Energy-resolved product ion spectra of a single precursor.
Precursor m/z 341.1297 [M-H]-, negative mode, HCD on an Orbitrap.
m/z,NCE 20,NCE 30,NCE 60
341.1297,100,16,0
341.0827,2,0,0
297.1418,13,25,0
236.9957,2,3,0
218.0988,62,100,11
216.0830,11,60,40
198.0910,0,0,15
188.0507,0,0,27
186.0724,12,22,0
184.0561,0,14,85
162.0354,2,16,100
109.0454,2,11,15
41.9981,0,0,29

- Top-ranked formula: C19H19FN2O3
- Annotation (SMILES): O=C(O)c1cccc(C(=O)N2CCCCC2Cc2ccc(F)cc2)n1
